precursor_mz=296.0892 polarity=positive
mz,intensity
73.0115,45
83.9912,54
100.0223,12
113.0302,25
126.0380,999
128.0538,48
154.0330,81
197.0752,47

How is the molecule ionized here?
[M+H]+
Formulas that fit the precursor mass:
C7H16F3N3O4S (+1.9 ppm), C13H17N3OS2 (+2.1 ppm), C10H13ClF3N5 (+2.6 ppm), C7H13F4N3O5 (+9.5 ppm); 45 CHNOPSFCl formulas within 10 ppm
Molecular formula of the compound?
C13H17N3OS2
Which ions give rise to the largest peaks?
197.0752 C9H13N2OS+, 154.0330 C7H8NOS+, 128.0538 C6H10NS+, 126.0380 C6H8NS+, 83.9912 C3H2NS+
Present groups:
amide; thiazole
Suggested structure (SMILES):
Cc1csc(C(C)NC(=O)c2cnc(C(C)C)s2)n1
Which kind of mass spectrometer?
Bruker timsTOF Pro 2
Energy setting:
40 eV
Collision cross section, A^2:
172.0
